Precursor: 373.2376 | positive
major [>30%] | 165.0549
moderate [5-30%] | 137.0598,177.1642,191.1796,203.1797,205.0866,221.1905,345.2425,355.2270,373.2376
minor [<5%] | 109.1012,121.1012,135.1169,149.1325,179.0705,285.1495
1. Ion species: [M+H]+
2. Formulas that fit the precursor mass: C23H32O4 (+0.7 ppm), C16H32N6O2S (-1.1 ppm), C13H33FN6O3S (-4.2 ppm); 20 CHNOPSFCl formulas within 5 ppm
3. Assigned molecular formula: C23H32O4
4. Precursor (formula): C23H33O4+
5. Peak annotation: 355.2270 C23H31O3+, 345.2425 C22H33O3+, 177.1642 C13H21+, 165.0549 C9H9O3+, 137.0598 C8H9O2+
6. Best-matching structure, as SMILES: CC(=CCc1c(O)cc(C)c(C=O)c1O)CCC1(C)C(C)CCC(=O)C1C
7. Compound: LL-Z1272.Episilon
8. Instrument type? Orbitrap ID-X
9. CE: 20% (normalized)
